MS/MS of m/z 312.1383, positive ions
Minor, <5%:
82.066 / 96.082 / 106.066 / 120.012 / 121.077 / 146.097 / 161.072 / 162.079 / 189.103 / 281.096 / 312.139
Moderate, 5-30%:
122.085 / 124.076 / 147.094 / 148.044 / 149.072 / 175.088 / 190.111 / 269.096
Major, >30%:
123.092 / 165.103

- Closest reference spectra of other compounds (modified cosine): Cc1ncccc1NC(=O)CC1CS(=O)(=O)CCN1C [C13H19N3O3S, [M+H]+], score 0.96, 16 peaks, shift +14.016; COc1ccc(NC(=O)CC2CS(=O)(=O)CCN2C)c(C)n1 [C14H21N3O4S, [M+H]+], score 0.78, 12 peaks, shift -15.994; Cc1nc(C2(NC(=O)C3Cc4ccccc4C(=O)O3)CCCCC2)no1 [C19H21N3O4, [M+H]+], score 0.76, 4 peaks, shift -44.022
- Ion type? [M+H]+
- Provide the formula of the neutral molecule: C14H21N3O3S
- Product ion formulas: 165.103 C9H13N2O+; 148.044 C5H10NO2S+; 123.092 C7H11N2+
- Connectivity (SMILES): Cc1ccc(NC(=O)CC2CS(=O)(=O)CCN2C)c(C)n1
- MS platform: Bruker timsTOF Pro 2
- Which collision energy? 40 eV
- CCS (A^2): 171.3
